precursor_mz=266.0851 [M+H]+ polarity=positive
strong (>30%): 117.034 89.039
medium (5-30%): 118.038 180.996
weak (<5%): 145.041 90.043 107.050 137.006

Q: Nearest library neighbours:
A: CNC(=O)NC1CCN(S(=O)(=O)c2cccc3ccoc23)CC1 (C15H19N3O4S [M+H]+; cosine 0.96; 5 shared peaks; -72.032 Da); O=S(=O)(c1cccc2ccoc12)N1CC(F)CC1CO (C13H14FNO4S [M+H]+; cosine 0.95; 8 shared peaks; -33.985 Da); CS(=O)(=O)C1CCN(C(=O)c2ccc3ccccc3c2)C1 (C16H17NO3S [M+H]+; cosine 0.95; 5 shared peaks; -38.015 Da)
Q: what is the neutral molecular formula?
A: C13H15NO3S
Q: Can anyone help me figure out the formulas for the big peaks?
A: 180.996 C8H5O3S+; 117.034 C8H5O+; 89.039 C7H5+
Q: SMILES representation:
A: CCC1CN(S(=O)(=O)c2cccc3ccoc23)C1
Q: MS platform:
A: Bruker timsTOF Pro 2
Q: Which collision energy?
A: 40 eV
Q: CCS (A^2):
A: 154.6
